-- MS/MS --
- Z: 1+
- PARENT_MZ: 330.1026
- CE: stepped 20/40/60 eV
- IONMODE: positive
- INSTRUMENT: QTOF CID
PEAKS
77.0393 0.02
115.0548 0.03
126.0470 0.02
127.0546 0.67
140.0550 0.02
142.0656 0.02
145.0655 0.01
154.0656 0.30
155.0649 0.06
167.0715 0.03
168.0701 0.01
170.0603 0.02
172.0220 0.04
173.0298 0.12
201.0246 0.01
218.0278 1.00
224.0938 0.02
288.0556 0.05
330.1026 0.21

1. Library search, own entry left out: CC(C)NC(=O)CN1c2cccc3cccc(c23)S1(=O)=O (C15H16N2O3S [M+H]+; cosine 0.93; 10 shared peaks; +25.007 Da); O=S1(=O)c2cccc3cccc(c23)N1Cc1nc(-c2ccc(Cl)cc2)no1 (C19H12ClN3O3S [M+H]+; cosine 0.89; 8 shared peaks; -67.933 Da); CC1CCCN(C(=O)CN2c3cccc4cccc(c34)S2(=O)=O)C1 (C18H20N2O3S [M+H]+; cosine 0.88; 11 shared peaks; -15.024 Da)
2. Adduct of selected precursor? [M+H]+
3. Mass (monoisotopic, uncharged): 329.0946
4. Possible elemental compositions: C15H15N5O2S (+2.1 ppm), C13H20N3O3PS (-3.0 ppm), C14H17ClF5N (-5.0 ppm); 64 CHNOPSFCl formulas within 10 ppm
5. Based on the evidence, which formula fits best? C15H15N5O2S
6. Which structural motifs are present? aniline nitrogen; sulfonamide; benzene ring
7. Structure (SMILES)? CCCn1nnnc1CN1c2cccc3cccc(c23)S1(=O)=O
